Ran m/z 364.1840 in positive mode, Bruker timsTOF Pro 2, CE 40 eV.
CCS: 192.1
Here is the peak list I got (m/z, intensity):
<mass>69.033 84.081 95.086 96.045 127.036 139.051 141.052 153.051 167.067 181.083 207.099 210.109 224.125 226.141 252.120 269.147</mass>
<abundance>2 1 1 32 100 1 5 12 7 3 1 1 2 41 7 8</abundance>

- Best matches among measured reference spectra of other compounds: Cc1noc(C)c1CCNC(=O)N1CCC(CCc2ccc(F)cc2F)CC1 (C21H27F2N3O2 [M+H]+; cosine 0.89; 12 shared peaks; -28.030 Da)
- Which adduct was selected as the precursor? [M+H]+
- Neutral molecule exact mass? 363.1758
- Predicted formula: C19H23F2N3O2
- Which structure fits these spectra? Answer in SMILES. Cc1ocnc1CNC(=O)N1CCC(CCc2ccc(F)cc2F)CC1
